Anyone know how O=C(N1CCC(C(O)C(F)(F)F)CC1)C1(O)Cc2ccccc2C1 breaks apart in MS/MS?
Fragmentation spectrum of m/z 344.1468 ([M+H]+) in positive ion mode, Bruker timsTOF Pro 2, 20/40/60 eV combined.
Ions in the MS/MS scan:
210.0747 ... 100
344.1470 ... 47
109.0456 ... 16
129.0518 ... 15
149.0580 ... 14
172.0577 ... 14
150.0535 ... 13
127.0378 ... 8
326.1367 ... 5
168.0640 ... 5
184.0951 ... 5
85.0455 ... 4
143.0500 ... 4
182.0798 ... 3
